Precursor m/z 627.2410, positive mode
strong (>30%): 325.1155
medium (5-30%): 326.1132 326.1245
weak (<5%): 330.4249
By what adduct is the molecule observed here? [2M+Na]+
Calc. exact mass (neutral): 302.1267
Which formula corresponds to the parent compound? C16H18N2O4
Peak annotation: 325.1155 C16H18N2NaO4+
Instrument: Bruker timsTOF Pro 2
CE: 40 eV
Collision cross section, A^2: 251.2
